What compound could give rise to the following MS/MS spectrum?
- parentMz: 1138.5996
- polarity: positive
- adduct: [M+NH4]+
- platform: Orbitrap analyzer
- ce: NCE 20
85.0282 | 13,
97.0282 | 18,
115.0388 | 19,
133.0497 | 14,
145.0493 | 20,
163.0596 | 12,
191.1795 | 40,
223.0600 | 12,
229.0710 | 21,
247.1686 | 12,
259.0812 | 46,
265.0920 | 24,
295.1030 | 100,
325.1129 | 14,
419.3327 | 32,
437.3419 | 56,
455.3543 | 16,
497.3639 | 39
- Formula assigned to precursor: C54H92NO24+
- what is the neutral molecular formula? C54H88O24
- Unsaturation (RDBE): 11
- Classification: Prenol lipids / Triterpenoids
- Anyone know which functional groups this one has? ester; alcohol; glycoside
- Structure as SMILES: CC(=O)OC1CC(C)(C)CC2C13C(O)CC1(C)C4(C)CCC5C(C)(C)C(OC6OCC(OC7OC(CO)C(O)C(O)C7OC7OCC(O)C(O)C7O)C(O)C6OC6OC(CO)C(O)C(O)C6O)CCC5(C)C4CCC21OC3O
